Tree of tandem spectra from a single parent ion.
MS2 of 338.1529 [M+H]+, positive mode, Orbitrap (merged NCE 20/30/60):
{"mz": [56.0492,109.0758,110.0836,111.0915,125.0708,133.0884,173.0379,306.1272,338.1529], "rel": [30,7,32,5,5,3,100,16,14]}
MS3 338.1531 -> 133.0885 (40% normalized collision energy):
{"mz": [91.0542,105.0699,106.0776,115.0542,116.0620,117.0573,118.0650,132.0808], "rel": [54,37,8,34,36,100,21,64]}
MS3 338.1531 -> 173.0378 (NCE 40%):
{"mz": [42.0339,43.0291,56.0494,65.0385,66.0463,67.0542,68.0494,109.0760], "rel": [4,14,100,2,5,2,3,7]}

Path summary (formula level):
C16H24N3O3S+ -(C7H13N2O3S)-> C9H11N+
C16H24N3O3S+ -(C10H15NO)-> C6H9N2O2S+
{"formula": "C16H23N3O3S", "smiles": "COC(CNS(=O)(=O)c1c(C)nn(C)c1C)c1ccccc1C"}
